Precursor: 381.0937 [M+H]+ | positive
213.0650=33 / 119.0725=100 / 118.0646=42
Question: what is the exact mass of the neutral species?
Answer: 380.0864
Question: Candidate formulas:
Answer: C17H20N2O4S2 (-0.1 ppm), C10H22Cl2N4O7 (-0.3 ppm), C9H20Cl2F2N8S (-3.3 ppm), C10H18ClN8O4P (-3.4 ppm), C10H18F2N2O11 (-3.8 ppm); 88 CHNOPSFCl formulas within 5 ppm
Question: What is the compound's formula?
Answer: C17H20N2O4S2
Question: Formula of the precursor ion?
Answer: C17H21N2O4S2+
Question: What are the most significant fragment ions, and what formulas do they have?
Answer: 119.0725 C8H9N+, 118.0646 C8H8N+
Question: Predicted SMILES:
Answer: Cc1ccc(S(=O)(=O)N2CCc3ccccc32)c(C)c1NS(C)(=O)=O
Question: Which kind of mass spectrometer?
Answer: Orbitrap ID-X
Question: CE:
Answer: 60% (normalized)
